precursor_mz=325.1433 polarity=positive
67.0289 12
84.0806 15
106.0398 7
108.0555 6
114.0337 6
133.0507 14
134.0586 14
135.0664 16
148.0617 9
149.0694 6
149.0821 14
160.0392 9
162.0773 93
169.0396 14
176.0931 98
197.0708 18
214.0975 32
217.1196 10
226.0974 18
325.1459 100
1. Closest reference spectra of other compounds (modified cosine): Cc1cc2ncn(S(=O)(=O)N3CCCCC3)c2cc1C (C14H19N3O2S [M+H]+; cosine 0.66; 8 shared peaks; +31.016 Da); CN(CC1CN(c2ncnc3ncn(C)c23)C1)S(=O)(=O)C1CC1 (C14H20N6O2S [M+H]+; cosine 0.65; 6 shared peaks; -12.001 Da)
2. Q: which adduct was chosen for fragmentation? [M+H]+
3. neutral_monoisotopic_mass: 324.1368
4. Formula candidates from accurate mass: C13H20N6O2S (-2.5 ppm), C14H26Cl2N2O2 (-3.4 ppm), C13H17F5N4 (-4.1 ppm), C21H16N4 (-4.5 ppm); 26 CHNOPSFCl formulas within 5 ppm
5. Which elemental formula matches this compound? C13H20N6O2S
6. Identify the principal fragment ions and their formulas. 217.1196 C10H13N6+, 176.0931 C8H10N5+, 162.0773 C7H8N5+, 148.0617 C6H6N5+, 135.0664 C6H7N4+, 134.0586 C6H6N4+, 133.0507 C6H5N4+, 84.0806 C5H10N+
7. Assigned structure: CN(C1CCN(c2ncnc3ncn(C)c23)CC1)S(C)(=O)=O
8. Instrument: Orbitrap ID-X, MSn scans merged into one pseudo-MS2
9. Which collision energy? NCE 20/40/60 merged
